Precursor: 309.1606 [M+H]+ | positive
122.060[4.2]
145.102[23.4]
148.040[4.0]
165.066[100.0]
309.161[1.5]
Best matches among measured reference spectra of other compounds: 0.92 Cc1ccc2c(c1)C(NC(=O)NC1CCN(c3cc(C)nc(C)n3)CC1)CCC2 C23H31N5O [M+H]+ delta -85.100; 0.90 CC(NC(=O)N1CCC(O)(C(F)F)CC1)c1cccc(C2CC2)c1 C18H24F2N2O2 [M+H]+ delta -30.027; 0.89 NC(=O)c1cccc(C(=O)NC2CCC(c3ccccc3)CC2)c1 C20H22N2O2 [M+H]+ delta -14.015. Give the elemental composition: C19H20N2O2. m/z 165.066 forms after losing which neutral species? C11H12. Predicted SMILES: CC1(NC(=O)c2ccc(C(N)=O)cc2)CCc2ccccc2C1. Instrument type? Bruker timsTOF Pro 2. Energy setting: 20 eV. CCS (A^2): 256.1.
